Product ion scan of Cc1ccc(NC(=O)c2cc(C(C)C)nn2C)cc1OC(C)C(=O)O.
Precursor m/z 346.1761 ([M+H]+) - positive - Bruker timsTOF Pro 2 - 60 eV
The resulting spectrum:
81.0456 | 19 [C4H5N2+] / 83.0612 | 14 [C4H7N2+] / 94.0663 | 14 [C6H8N+] / 108.0688 | 12 [C6H8N2+] / 109.0404 | 10 [C5H5N2O+] / 109.0765 | 21 [C6H9N2+] / 122.0609 | 29 [C7H8NO+] / 123.0923 | 43 [C7H11N2+] / 136.0634 | 8 [C7H8N2O+] / 137.0717 | 17 [C7H9N2O+] / 151.0872 | 100 [C8H11N2O+] / 244.1450 | 8 [C14H18N3O+]
CCS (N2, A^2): 176.6
